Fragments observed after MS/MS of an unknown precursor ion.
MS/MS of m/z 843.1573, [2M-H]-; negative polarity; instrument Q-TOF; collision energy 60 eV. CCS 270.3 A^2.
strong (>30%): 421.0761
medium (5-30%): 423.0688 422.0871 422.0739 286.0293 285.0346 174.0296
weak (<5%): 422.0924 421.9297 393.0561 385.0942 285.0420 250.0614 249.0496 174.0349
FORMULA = C18H19ClN4O4S
SMILES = CCN(CC)S(=O)(=O)c1cc(C(=O)Nc2ccc3[nH]c(=O)[nH]c3c2)ccc1Cl
